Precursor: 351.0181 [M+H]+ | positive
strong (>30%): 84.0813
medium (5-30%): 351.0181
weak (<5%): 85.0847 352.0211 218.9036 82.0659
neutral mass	350.0100
formula	C12H16BrFN2O2S
precursor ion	C12H17BrFN2O2S+
diagnostic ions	84.0813 = tetrahydropyridinium (piperidine type)
smiles	O=S(=O)(c1cc(F)ccc1Br)N(C)C1CCNCC1
instrument	Bruker timsTOF Pro 2
collision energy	20/40/60 eV combined
ccs	163.9
